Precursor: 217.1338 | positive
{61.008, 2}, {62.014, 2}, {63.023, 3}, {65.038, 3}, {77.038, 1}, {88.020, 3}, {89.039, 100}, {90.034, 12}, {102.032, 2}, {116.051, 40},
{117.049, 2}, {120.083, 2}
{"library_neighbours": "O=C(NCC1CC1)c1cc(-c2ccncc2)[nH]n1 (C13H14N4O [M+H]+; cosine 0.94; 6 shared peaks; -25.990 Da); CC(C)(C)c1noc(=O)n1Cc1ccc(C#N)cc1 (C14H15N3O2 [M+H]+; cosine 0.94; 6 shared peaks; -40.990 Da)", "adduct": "[M+H-CH3OH]+", "neutral_mass": "248.1525", "formula": "C14H20N2O2", "smiles": "COCCN(CCOC)Cc1cccc(C#N)c1", "instrument": "Bruker timsTOF Pro 2", "collision_energy": "60 eV", "ccs": "152.1"}
